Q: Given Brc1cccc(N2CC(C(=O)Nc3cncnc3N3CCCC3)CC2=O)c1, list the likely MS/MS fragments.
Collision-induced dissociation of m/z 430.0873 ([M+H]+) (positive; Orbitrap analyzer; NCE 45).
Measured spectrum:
High: [165.1134 [C8H13N4+] 219.1240 [C11H15N4O+] 247.1189 [C12H15N4O2+]]
Mid: [72.0807 [C4H10N+] 145.0028 166.0723 183.9756 [C7H7BrN+] 191.0926 [C9H11N4O+] 259.1188 [C13H15N4O2+]]
Low: [70.0650 [C4H8N+] 205.0720 [C9H9N4O2+]]
